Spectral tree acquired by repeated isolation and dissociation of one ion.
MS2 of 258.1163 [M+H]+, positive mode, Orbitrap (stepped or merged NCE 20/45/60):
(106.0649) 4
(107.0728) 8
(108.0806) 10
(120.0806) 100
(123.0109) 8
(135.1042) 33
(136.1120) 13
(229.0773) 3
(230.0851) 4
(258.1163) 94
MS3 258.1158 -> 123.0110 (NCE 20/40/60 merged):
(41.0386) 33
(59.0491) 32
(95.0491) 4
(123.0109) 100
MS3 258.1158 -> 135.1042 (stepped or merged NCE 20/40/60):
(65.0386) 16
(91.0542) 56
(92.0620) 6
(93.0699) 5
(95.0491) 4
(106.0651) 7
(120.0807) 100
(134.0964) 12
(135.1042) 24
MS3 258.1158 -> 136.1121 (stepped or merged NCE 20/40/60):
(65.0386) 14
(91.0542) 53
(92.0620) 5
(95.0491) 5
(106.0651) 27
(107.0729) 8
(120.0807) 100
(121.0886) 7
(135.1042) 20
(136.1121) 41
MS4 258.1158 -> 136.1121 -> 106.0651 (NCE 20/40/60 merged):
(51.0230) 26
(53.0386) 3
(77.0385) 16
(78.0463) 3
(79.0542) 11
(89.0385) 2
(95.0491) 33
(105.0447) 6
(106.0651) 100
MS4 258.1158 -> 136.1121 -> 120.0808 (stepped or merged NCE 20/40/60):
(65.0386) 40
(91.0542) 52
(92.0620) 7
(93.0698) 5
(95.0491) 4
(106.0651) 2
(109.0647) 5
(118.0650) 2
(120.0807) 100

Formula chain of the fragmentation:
C12H20NO3S+ -(C9H13N)-> C3H7O3S+
C12H20NO3S+ -(C3H7O3S)-> C9H13N+
C12H20NO3S+ -(C3H6O3S)-> C9H14N+ -(C2H6)-> C7H8N+
C12H20NO3S+ -(C3H6O3S)-> C9H14N+ -(CH4)-> C8H10N+
Anyone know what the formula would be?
C12H19NO3S
Enter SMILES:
CCN(CCCS(=O)(=O)O)c1cccc(C)c1
